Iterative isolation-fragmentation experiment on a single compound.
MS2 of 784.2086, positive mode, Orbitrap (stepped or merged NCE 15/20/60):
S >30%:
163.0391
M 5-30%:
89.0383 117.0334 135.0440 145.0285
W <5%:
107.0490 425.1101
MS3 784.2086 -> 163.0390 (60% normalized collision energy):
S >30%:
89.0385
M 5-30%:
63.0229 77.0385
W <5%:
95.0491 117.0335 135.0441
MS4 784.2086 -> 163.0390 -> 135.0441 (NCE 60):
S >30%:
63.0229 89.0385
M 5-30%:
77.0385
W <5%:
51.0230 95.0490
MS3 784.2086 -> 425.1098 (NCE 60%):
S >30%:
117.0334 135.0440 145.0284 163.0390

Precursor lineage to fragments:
C37H38NO18+ -(C28H31NO15)-> C9H7O3+ -(CO)-> C8H7O2+
C37H38NO18+ -(C18H17NO7)-> C19H21O11+
adduct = [M+NH4]+
formula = C37H34O18
smiles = CC(C)C(=O)OC(C(=O)O)C(OC(=O)C=Cc1ccc(O)c(O)c1)C(OC(=O)C=Cc1ccc(O)c(O)c1)C(OC(=O)C=Cc1ccc(O)c(O)c1)C(=O)O
